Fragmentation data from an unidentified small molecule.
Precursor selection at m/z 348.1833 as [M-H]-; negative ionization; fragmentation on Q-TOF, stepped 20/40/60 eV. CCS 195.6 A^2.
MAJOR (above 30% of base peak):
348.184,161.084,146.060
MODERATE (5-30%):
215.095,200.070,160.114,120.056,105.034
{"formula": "C20H23N5O", "smiles": "Cc1nn(C)c2ncc(NC(=O)C(C)N3CCc4ccccc4C3)cc12", "name": "N-{1,3-dimethyl-1H-pyrazolo[3,4-b]pyridin-5-yl}-2-(1,2,3,4-tetrahydroisoquinolin-2-yl)propanamide"}
